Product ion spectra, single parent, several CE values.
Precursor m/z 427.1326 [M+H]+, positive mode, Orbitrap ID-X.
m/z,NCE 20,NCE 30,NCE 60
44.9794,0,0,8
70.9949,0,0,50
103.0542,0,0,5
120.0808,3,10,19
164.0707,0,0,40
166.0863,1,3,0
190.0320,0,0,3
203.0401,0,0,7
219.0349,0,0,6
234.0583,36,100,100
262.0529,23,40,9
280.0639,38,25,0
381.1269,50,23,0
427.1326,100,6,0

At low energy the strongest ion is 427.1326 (C22H23N2O5S+), but at high energy 234.0583 (C12H12NO2S+) outgrows it.
What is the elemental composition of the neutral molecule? C22H22N2O5S
Tentative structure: O=C(Cc1csc(-c2ccc(OC)c(OC)c2)n1)NC(Cc1ccccc1)C(=O)O
